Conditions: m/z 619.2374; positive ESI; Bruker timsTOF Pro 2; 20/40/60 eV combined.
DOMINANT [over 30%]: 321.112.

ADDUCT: [2M+Na]+
FORMULA: C16H15FN4O
PRECURSOR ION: C32H30F2N8NaO2+
FRAGMENTS: 321.112 C16H15FN4NaO+
RDBE: 11
SMILES: O=C(Cn1nnc2ccccc21)NCCc1cccc(F)c1
